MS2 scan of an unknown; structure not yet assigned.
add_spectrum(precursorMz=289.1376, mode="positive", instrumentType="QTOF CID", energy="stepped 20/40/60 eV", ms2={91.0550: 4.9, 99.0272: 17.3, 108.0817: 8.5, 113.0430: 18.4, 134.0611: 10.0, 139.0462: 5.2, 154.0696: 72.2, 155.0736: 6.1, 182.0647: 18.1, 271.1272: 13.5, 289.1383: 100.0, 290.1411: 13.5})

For [M+H]+ the neutral molecule weighs 289.1376 - 1.0073 = 288.1303.
We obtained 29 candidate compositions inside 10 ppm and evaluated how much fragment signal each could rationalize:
C13H21FN2O2S -1.6 ppm, 90%
C16H20N2OS +2.4 ppm, 93%
C13H18F2N2O3 +6.2 ppm, 68%
C9H17FN8S +7.7 ppm, 80%
C13H24N2OS2 -9.3 ppm, 77%
With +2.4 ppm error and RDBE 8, C16H20N2OS fits the fragments better than the alternatives.
Fragment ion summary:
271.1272 C16H19N2S+, loss of water (H2O)
182.0647 C9H12NOS+, loss of C7H9N
154.0696 C8H12NS+, loss of C8H9NO
134.0611 C8H8NO+, loss of C8H13NS
108.0817 C7H10N+, loss of C9H11NOS
Portions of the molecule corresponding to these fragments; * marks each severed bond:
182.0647 *C(=O)Cc1nc(C(C)(C)C)cs1
154.0696 *Cc1nc(C(C)(C)C)cs1
134.0611 *C(=O)Nc1cccc(C)c1
108.0817 *Nc1cccc(C)c1
With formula C16H20N2OS, the structure that explains the spectrum is c1ccc(C)cc1NC(=O)Cc1nc(C(C)(C)C)cs1.
